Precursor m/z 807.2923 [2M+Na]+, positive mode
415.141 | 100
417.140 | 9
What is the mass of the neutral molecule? 392.1518
Suggest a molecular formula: C18H24N4O4S
Instrument: Bruker timsTOF Pro 2
CE: stepped 20/40/60 eV
Collision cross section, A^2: 285.3
